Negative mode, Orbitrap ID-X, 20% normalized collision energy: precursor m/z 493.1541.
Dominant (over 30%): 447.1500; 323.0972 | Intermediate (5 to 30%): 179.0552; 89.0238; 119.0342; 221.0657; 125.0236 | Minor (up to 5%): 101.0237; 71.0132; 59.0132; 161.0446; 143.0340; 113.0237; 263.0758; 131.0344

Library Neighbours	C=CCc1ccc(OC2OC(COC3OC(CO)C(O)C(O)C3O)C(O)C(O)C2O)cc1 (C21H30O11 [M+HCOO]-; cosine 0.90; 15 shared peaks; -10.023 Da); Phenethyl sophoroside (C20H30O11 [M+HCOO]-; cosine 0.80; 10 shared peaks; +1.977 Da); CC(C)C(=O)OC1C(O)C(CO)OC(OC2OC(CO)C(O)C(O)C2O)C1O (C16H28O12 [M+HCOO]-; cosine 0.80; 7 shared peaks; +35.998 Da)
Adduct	[M+HCOO]-
Neutral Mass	448.1581
Formula	C19H28O12
Rdbe	6
Class	Organic oxygen compounds > Organooxygen compounds
Smiles	Cc1cc(O)cc(OC2OC(COC3OC(CO)C(O)C(O)C3O)C(O)C(O)C2O)c1
Name	Orcinol gentiobioside
